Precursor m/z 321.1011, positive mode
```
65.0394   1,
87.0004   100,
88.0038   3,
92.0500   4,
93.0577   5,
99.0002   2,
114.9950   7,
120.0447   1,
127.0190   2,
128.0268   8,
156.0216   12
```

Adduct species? [M+H]+
Neutral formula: C16H17ClN2O3
Best-matching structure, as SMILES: COc1ncc(CN2CC(CO)Oc3ccccc32)cc1Cl
Instrument: Bruker timsTOF Pro 2
Which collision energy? 60 eV
CCS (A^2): 173.5
